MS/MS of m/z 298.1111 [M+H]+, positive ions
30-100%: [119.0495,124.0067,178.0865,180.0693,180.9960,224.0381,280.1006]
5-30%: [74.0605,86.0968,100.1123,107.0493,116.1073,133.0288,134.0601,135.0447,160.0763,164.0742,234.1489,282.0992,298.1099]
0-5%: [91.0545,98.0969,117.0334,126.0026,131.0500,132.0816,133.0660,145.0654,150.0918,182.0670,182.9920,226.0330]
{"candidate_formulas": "C14H19NO4S (+1.2 ppm), C18H11N5 (+8.0 ppm), C11H21Cl2N3O2 (+9.2 ppm), C12H18F3NO2S (+9.4 ppm); 32 CHNOPSFCl formulas within 10 ppm", "formula": "C14H19NO4S", "fragments": "280.1006 C14H18NO3S+; 224.0381 C10H10NO3S+; 180.9960 C8H5O3S+; 180.0693 C6H14NO3S+; 124.0067 C2H6NO3S+; 119.0495 C8H7O+; 100.1123 C6H14N+; 74.0605 C3H8NO+", "neutral_losses": "H2O (water) to 280.1006", "groups": "alcohol, sulfonamide, benzene ring, furan", "smiles": "CCCCN(CCO)S(=O)(=O)c1cc2ccccc2o1", "name": "N-butyl-N-(2-hydroxyethyl)-1-benzofuran-2-sulfonamide", "instrument": "Bruker timsTOF Pro 2", "collision_energy": "20 eV", "ccs": "163.6"}
